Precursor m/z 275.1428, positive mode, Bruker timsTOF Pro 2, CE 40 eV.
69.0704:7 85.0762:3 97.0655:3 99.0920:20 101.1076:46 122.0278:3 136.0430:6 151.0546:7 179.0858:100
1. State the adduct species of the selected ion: [M+H]+
2. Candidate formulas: C10H16F2N6O (+0.6 ppm), C12H22N2O3S (+1.5 ppm), C12H20ClFN4 (-1.9 ppm), C14H20F2O3 (-9.2 ppm), C12H19FN2O4 (+9.6 ppm); 18 CHNOPSFCl formulas within 10 ppm
3. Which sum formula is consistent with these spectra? C12H22N2O3S
4. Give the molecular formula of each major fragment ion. 179.0858 C6H15N2O2S+, 136.0430 C4H10NO2S+, 122.0278 C3H8NO2S+, 101.1076 C5H13N2+, 99.0920 C5H11N2+, 69.0704 C5H9+
5. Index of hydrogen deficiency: 3
6. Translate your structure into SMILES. CS(=O)(=O)N1CCCN(C(=O)C2CCCC2)CC1
